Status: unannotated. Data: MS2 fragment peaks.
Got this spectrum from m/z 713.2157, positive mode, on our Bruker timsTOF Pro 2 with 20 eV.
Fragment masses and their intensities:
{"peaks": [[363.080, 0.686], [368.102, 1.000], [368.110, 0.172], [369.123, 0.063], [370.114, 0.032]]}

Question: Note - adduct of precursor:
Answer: [2M+Na]+
Question: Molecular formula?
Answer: C17H16FN3O4
Question: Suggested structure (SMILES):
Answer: o1nc(C)nc1C1CC(O)CN1C(=O)C1=Cc2cc(F)ccc2OC1
